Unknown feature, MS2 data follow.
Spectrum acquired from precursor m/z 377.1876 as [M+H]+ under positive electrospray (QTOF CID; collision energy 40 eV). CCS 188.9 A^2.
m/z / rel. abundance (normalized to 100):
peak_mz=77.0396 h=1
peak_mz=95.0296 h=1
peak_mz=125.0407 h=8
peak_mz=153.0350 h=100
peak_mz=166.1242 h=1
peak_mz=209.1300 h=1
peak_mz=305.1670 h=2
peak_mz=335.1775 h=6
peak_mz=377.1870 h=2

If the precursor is [M+H]+, then M = 377.1876 - 1.0073 = 376.1803 Da.
10 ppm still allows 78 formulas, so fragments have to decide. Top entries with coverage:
C13H25FN8O2S -0.5 ppm, 100%
C20H25FN2O4 +1.3 ppm, 100%
C17H26F2N2O5 -1.7 ppm, 100%
C15H26ClFN6O2 +3.6 ppm, 100%
Coverage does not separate C20H25FN2O4 from C17H26F2N2O5; the formula is C20H25FN2O4 (+1.3 ppm, RDBE 9).
Going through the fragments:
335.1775 C18H24FN2O3+, loss of ketene (C2H2O)
153.0350 C8H6FO2+, loss of C12H20N2O2
125.0407 C7H6FO+, loss of C13H20N2O3
Verdict: COc1cc(C(=O)N2CCC3(CC2)CN(C(C)=O)C2COCC23)ccc1F (formula C20H25FN2O4).
Stereo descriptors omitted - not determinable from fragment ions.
